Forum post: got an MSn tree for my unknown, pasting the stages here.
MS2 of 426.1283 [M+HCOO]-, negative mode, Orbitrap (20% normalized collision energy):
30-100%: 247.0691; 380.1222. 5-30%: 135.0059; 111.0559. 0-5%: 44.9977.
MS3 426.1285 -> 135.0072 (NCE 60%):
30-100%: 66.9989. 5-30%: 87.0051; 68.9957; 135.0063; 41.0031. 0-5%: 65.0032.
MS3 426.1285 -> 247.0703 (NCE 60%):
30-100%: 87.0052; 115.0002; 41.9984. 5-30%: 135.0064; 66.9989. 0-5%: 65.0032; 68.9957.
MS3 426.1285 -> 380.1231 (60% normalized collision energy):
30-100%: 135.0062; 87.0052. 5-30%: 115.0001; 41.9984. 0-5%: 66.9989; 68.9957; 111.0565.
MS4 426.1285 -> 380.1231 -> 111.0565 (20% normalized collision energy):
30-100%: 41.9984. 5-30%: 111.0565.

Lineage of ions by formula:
C19H19F3N3O5- -(C14H17N3O4)-> C5H2F3O-
C19H19F3N3O5- -(C9H9NO3)-> C10H10F3N2O2-
C19H19F3N3O5- -(CH2O2)-> C18H17F3N3O3- -(C13H10F3NO2)-> C5H7N2O-
{"formula": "C18H18F3N3O3", "smiles": "Cc1ccc(NC(=O)N2CCN(C(=O)c3ccoc3C(F)(F)F)CC2)cc1"}
